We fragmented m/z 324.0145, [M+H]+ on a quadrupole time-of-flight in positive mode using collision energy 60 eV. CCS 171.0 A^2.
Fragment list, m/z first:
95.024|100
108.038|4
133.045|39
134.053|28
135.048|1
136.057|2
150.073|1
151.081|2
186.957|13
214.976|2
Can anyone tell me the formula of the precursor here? C13H12BrFN3O+
Major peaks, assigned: 186.957 C7H5BrF+; 134.053 C9H7F+; 133.045 C9H6F+; 108.038 C7H5F+; 95.024 C4H3N2O+
Fragment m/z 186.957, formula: C7H5BrF+
Identify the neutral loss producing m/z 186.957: C6H7N3O
Which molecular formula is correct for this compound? C13H11BrFN3O
In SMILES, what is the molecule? c1n[nH]cc1C(=O)NC1CC1c1ccc(Br)c(F)c1
